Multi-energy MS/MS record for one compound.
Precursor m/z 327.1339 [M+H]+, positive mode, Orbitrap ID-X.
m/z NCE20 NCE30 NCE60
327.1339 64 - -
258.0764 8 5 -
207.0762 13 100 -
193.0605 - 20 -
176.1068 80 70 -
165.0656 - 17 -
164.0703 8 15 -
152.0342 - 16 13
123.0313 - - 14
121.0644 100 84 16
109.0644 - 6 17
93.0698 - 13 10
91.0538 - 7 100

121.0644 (C8H9O+) is most intense at low collision energy but is overtaken by 91.0538 (C7H7+) at high collision energy.
Formula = C18H18N2O4
Smiles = c1cccc(OC)c1CN(C(=O)c1cncc(C(=O)O)c1)C1CC1
